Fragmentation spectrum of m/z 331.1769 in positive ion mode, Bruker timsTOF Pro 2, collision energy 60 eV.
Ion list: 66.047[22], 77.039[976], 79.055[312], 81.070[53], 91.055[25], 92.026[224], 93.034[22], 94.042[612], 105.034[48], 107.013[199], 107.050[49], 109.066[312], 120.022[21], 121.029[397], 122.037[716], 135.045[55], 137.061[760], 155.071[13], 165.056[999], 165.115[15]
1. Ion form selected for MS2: [M+H]+
2. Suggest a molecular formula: C17H22N4O3
3. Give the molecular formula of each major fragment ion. 165.056 C9H9O3+; 137.061 C8H9O2+; 121.029 C7H5O2+; 109.066 C7H9O+; 94.042 C4H4N3+; 92.026 C4H2N3+; 79.055 C6H7+; 77.039 C6H5+
4. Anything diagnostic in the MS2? 135.045 = methylenedioxybenzyl or methoxybenzoyl; 105.034 = benzoyl; 77.039 = phenyl
5. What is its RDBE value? 9
6. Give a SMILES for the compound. [nH]1nc(C2CCCCN2C(=O)c2ccc(OC)c(OC)c2)nc1C
